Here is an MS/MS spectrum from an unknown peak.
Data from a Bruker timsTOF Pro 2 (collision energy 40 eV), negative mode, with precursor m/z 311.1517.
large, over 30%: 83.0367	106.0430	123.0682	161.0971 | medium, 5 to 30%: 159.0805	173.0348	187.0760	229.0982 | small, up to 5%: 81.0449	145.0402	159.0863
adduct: [M-H]-
neutral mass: 312.1586
precursor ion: C17H19N4O2-
fragments: 187.0760 C12H11O2-, 161.0971 C11H13O-, 159.0805 C11H11O-, 123.0682 C5H7N4-, 83.0367 C2H3N4-
formula: C17H20N4O2
rdbe: 10
groups: amide, benzene ring
smiles: CC1(C)CC(C(=O)Nc2nncn2C2CC2)c2ccccc2O1
